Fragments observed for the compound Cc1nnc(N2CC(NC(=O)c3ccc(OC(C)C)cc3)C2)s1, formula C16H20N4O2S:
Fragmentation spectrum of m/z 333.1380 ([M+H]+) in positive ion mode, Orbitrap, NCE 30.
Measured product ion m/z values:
TALL: 121.0283 163.0753
MEDIUM: 154.0432 333.1379
SHORT: 95.0603 171.0700 176.0707 218.1178
